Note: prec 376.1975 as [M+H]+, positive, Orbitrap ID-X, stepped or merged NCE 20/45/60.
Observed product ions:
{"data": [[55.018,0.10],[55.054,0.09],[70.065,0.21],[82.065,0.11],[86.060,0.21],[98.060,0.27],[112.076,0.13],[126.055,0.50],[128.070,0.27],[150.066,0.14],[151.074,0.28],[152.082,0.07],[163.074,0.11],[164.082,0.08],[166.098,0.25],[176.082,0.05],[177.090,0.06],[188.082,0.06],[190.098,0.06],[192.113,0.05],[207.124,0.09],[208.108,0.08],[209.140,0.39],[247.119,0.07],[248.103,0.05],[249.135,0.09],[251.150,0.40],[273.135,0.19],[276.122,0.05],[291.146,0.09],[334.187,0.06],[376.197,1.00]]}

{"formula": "C18H25N5O4", "groups": "amide; lactam; methoxy; pyridine; piperazine", "smiles": "COc1ccc(NC(=O)C2CCNC(=O)C2)c(N2CCN(C(C)=O)CC2)n1"}
